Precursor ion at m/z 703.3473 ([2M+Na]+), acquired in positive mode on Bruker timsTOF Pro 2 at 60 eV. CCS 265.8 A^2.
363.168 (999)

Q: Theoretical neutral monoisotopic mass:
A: 340.1787
Q: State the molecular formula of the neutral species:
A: C20H24N2O3
Q: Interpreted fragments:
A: 363.168 C20H24N2NaO3+
